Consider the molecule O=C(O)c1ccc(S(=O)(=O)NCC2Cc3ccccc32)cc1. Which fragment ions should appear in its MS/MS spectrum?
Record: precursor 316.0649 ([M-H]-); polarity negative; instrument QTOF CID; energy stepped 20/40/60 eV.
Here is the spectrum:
Large: [272.076 [C15H14NO2S-]]
Medium: [141.002 [C6H5O2S-] 155.005 [C6H5NO2S-] 156.012 [C6H6NO2S-] 208.114 316.064 [C16H14NO4S-]]
Small: [79.981 [H2NO2S-] 196.044 [C9H10NO2S-]]
